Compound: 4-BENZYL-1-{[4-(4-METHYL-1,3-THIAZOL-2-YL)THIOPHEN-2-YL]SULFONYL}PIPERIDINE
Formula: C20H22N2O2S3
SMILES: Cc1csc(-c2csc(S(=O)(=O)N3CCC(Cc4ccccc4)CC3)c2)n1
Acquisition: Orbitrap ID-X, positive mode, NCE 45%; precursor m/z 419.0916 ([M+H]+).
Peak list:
| Mass | rel. int. (%) |
| :-: | :-: |
| 56.049 | 15.4 |
| 69.057 | 40.0 |
| 82.065 | 29.3 |
| 83.073 | 11.4 |
| 91.054 | 20.0 |
| 124.021 | 11.8 |
| 131.085 | 12.7 |
| 132.081 | 11.9 |
| 162.970 | 14.0 |
| 174.128 | 99.7 |
| 179.994 | 26.0 |
| 181.001 | 48.8 |
| 182.009 | 79.6 |
| 243.955 | 13.7 |
| 355.129 | 39.5 |
| 419.091 | 100.0 |
